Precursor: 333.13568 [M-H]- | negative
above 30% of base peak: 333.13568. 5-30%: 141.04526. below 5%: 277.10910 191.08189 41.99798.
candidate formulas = C19H18N4O2 (-0.1 ppm), C16H27FO2S2 (-2.1 ppm), C12H18N10S (-2.1 ppm), C8H21ClF2N8O2 (-4.3 ppm); 28 CHNOPSFCl formulas within 5 ppm
formula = C19H18N4O2
smiles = CCC(=O)Nc1ccc(C(=O)NN=Cc2c[nH]c3ccccc23)cc1
instrument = Orbitrap ID-X
collision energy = NCE 20%
